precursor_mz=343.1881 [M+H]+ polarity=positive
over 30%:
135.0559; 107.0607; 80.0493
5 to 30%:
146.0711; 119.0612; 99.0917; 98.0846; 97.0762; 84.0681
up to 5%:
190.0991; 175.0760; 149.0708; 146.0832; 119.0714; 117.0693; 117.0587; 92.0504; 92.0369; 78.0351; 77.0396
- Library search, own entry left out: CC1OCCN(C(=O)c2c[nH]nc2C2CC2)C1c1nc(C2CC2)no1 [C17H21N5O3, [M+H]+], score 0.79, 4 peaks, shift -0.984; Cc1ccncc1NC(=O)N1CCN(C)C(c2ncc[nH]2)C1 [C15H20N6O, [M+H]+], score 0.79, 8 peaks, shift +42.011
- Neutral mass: 342.1804
- What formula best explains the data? C17H22N6O2
- Candidate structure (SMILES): C1(c2nc(C3CC3)no2)CN(C(=O)c2c[nH]nc2C2CC2)CCN1C
- Instrument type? Bruker timsTOF Pro 2
- Which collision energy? 60 eV
- Collision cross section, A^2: 178.7
